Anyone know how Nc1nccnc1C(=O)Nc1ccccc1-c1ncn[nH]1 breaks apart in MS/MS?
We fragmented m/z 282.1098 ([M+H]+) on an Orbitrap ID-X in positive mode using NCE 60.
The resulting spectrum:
67.0289,485;
94.0398,1000 (C4H4N3+);
112.0504,310;
119.0603,25;
161.0823,88 (C8H9N4+);
195.0668,43 (C11H7N4+);
222.0782,44
